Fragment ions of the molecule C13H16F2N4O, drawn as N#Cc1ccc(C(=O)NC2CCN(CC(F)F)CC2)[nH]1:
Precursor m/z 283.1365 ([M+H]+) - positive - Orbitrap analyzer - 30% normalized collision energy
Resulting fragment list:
+++ (over 30%): [148.0930 [C7H12F2N+] 165.1197 [C7H15F2N2+]]
++ (5 to 30%): [94.0462 [C3H6F2N+] 202.0974 [C11H12N3O+] 283.1365 [C13H17F2N4O+]]
+ (up to 5%): [55.0542 [C4H7+] 56.0494 [C3H6N+] 120.0618 [C5H8F2N+]]
